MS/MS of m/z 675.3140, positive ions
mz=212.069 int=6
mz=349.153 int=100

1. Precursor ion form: [2M+Na]+
2. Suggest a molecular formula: C19H22N2O3
3. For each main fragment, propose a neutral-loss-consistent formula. 349.153 C19H22N2NaO3+
4. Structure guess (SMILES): O=C(O)C1C2CCCC2CN1C(=O)CCc1ccc2[nH]ccc2c1
5. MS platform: Bruker timsTOF Pro 2
6. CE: stepped 20/40/60 eV
7. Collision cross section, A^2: 243.5
